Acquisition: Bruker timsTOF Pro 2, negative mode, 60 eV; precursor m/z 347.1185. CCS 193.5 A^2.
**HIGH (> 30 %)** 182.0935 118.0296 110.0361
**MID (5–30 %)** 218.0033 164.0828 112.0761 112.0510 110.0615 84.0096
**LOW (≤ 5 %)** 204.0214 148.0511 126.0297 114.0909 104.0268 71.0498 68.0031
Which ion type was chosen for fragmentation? [M-H]-
Neutral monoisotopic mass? 348.1256
Composition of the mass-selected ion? C16H19N4O3S-
Label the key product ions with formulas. 218.0033 C9H4N3O2S-; 112.0761 C6H10NO-; 110.0615 C6H8NO-; 84.0096 C3H2NO2-; 71.0498 C4H7O-
Which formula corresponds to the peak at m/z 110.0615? C6H8NO-
Which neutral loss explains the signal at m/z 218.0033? C7H15NO
Elemental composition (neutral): C16H20N4O3S
RDBE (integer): 9
Structural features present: alcohol; methoxy; urea; benzene ring; pyrrolidine
Molecular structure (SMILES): c1cc(OC)ccc1-c1nnc(NC(=O)N2CC(O)C(C)(C)C2)s1
